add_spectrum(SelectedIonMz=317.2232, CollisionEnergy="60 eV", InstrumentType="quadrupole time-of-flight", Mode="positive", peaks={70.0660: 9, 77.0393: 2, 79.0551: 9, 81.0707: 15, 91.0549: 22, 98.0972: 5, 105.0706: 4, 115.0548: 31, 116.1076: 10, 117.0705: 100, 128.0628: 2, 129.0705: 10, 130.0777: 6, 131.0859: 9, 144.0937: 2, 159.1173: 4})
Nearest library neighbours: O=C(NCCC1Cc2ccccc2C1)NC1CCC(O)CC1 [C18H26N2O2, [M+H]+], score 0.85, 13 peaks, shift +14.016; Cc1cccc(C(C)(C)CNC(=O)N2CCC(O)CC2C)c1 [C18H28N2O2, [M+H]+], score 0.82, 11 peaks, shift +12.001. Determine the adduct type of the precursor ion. [M+H]+. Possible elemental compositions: C16H29FN2O3 (-0.9 ppm), C19H28N2O2 (+2.7 ppm), C18H33ClO2 (-3.1 ppm); 12 CHNOPSFCl formulas within 10 ppm. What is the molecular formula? C19H28N2O2. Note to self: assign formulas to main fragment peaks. 117.0705 C9H9+, 115.0548 C9H7+, 91.0549 C7H7+. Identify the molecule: N-(4,4-dimethyl-1,2,3,4-tetrahydronaphthalen-1-yl)-2-(2-hydroxyethyl)pyrrolidine-1-carboxamide. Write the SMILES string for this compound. CC1(C)CCC(NC(=O)N2CCCC2CCO)c2ccccc21.
